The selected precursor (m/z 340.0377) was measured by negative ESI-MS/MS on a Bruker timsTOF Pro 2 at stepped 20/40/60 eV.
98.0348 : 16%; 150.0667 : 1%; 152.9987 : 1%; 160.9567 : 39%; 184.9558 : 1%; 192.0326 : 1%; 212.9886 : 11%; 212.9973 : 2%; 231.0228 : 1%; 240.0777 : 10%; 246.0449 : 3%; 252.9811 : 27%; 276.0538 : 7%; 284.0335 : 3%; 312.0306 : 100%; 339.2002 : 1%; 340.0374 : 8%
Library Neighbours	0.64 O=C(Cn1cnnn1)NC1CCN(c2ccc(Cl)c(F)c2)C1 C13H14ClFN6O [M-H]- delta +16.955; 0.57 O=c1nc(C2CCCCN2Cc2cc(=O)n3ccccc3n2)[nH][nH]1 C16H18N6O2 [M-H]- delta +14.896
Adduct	[M-H]-
Neutral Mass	341.0446
Formula	C13H13Cl2N5O2
Fragments	212.9886 C10H7Cl2O-, 160.9567 C6H3Cl2O-
Groups	amide; benzene ring; aryl chloride
Smiles	c1nnnn1CC(=O)NC1CCCOc2c1ccc(Cl)c2Cl
